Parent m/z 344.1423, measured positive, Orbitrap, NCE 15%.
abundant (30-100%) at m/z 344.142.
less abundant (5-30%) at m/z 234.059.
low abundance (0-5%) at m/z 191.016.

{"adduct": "[M+H]+", "candidate_formulas": "C18H21N3O2S (-1.2 ppm), C15H19F2N3O4 (+1.9 ppm), C14H24ClF2NO4 (-3.4 ppm); 28 CHNOPSFCl formulas within 5 ppm", "formula": "C18H21N3O2S", "smiles": "CCn1cc(CN(C)S(=O)(=O)c2ccc3ccccc3c2)c(C)n1"}
